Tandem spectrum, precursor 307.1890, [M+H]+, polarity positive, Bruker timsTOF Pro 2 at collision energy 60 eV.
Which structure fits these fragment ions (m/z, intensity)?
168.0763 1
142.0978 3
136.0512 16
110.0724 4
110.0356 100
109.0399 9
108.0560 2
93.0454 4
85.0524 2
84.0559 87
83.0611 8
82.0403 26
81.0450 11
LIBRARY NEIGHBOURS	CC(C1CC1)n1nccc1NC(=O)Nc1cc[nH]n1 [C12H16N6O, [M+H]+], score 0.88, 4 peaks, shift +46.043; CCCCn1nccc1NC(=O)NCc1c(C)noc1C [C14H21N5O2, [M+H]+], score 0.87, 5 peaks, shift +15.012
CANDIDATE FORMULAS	C11H23FN6O3 (+0.5 ppm), C16H28F2OS (-3.8 ppm), C14H22N6O2 (+4.2 ppm); 18 CHNOPSFCl formulas within 10 ppm
FORMULA	C14H22N6O2
SMILES	N(C(=O)Nc1cnn(CCOC)c1)c1ccnn1CC(C)C
